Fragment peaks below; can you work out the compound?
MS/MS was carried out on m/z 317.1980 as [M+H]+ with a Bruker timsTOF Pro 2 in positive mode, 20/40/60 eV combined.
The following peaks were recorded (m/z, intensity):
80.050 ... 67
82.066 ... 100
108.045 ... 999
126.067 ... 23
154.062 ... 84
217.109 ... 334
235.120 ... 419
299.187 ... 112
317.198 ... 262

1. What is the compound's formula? C17H24N4O2
2. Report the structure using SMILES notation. Cc1c(NC(=O)c2cccn2C)c(=O)n(C2CCCCC2)n1C
